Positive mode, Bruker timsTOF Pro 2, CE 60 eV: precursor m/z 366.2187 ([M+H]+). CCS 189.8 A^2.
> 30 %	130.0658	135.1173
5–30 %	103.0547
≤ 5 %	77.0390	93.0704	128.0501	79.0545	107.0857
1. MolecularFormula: C22H27N3O2
2. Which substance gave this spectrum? 2-[(adamantan-1-yl)formamido]-N-[(1H-indol-2-yl)methyl]acetamide
3. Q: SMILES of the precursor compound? C1C2CC3CC(C2)CC1(C(=O)NCC(=O)NCc1cc2ccccc2[nH]1)C3
